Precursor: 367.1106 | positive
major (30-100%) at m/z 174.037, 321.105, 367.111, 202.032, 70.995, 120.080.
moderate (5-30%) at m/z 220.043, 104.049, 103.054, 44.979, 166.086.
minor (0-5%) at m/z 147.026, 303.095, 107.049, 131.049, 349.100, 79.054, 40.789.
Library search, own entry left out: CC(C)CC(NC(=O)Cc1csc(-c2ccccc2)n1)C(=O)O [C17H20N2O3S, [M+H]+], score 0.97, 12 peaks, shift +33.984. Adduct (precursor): [M+H]+. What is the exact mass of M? 366.1038. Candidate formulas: C10H22ClF2N4O4P (-0.6 ppm), C12H19F5N2O3S (-0.9 ppm), C20H18N2O3S (-1.3 ppm), C15H21F3N2OS2 (-3.9 ppm); 61 CHNOPSFCl formulas within 5 ppm. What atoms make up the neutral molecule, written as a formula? C20H18N2O3S. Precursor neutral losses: CH2O2 (formic acid (or H2O + CO)) to 321.105. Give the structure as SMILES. O=C(Cc1csc(-c2ccccc2)n1)NC(Cc1ccccc1)C(=O)O. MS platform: Orbitrap ID-X. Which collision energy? merged NCE 20/30/60.
